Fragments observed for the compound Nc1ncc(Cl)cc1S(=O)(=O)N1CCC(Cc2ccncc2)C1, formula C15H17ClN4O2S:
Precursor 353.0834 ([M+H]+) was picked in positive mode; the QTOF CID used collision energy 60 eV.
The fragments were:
> 80.0501 [17%] [C5H6N+]
> 93.0580 [100%] [C6H7N+]
> 99.9956 [25%]
> 106.0659 [97%] [C7H8N+]
> 118.0656 [32%] [C8H8N+]
> 120.0812 [63%] [C8H10N+]
> 127.0063 [36%] [C5H4ClN2+]
> 130.0658 [15%] [C9H8N+]
> 132.0802 [59%] [C9H10N+]
> 133.0790 [34%]
> 134.0969 [20%] [C9H12N+]
> 161.1081 [33%] [C10H13N2+]
CCS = 178.3
